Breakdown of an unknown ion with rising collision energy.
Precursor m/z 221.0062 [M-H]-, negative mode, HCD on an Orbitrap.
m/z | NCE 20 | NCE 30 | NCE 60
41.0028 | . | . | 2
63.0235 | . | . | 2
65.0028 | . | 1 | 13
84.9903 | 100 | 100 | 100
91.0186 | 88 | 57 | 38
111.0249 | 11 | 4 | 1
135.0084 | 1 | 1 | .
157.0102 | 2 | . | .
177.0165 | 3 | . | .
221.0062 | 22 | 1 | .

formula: C8H5F3O4
name: 3-hydroxy-2-(trifluoromethoxy)benzoic acid
smiles: O=C(O)c1cccc(O)c1OC(F)(F)F
